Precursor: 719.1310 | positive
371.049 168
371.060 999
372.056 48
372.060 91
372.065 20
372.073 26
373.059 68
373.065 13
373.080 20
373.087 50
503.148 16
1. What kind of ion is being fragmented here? [2M+Na]+
2. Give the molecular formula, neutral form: C15H16N4O2S2
3. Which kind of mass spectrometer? Bruker timsTOF Pro 2
4. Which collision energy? 20 eV
5. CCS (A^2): 247.7
